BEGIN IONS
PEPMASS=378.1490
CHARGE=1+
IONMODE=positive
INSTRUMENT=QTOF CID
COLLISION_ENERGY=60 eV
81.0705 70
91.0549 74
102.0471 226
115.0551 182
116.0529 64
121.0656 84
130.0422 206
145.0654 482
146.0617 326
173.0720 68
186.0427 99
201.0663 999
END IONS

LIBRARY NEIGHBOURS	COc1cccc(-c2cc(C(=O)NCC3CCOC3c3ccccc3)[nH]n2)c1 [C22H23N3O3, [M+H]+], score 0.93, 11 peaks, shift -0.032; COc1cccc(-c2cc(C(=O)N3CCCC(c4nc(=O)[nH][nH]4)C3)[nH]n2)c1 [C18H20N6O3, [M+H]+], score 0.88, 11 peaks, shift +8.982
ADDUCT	[M+H]+
FORMULA	C18H23N3O4S
GROUPS	amide; sulfone; methoxy; benzene ring; pyrazole
SMILES	c1(OC)cccc(-c2cc(C(=O)NC3CCC(S(C)(=O)=O)CC3)[nH]n2)c1
